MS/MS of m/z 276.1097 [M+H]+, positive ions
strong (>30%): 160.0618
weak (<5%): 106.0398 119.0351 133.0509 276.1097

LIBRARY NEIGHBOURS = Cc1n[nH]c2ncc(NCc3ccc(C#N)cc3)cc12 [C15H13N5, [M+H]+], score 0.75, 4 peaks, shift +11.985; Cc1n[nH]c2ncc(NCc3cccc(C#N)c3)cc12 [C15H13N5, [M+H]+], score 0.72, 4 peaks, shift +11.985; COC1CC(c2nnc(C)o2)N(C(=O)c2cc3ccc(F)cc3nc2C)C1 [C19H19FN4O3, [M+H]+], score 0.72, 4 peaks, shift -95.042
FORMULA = C12H13N5O3
CLASS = Imidazopyrimidines / Purines and purine derivatives
SMILES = OCC1OC(n2cnc3c2ncn2ccnc32)CC1O
NAME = Ethenodeoxyadenosine
INSTRUMENT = Orbitrap ID-X
COLLISION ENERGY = NCE 15/20/60 merged
